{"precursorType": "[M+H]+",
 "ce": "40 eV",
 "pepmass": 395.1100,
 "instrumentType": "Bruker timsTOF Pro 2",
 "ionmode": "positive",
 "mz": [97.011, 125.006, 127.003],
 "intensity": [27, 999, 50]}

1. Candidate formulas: C17H22Cl2F2N2O2 (+0.2 ppm), C12H28Cl2N4O2S2 (-0.9 ppm), C18H22N2O4S2 (+1.6 ppm), C14H22ClF3O7 (+5.3 ppm), C13H28FO6PS2 (-5.5 ppm); 189 CHNOPSFCl formulas within 10 ppm
2. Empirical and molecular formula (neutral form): C18H22N2O4S2
3. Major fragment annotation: 125.006 C6H5OS+
4. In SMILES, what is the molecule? CCOc1ccc(S(=O)(=O)N2CCN(C(=O)c3sccc3C)CC2)cc1
5. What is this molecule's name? 1-(4-ethoxybenzenesulfonyl)-4-(3-methylthiophene-2-carbonyl)piperazine
